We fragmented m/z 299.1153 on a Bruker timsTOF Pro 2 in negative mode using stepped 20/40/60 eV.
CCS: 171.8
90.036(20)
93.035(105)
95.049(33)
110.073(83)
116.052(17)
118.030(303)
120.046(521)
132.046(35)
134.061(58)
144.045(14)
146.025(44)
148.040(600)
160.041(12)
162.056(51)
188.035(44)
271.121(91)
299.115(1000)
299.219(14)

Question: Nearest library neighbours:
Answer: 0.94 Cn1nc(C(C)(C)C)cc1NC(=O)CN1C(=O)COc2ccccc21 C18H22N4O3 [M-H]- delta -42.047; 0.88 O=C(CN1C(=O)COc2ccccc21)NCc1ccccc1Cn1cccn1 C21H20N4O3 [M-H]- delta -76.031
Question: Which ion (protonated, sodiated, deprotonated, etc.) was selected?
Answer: [M-H]-
Question: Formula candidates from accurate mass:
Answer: C15H16N4O3 (+1.1 ppm), C10H16F4N4O2 (+5.5 ppm), C7H21ClN8OS (-7.3 ppm); 35 CHNOPSFCl formulas within 10 ppm
Question: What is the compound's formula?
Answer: C15H16N4O3
Question: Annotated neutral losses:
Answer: CO (carbon monoxide) to 271.121
Question: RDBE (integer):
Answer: 10
Question: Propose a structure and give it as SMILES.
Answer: Cc1cc(NC(=O)CN2C(=O)COc3ccccc32)n(C)n1
Question: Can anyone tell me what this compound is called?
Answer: N-(1,3-dimethyl-1H-pyrazol-5-yl)-2-(3-oxo-3,4-dihydro-2H-1,4-benzoxazin-4-yl)acetamide
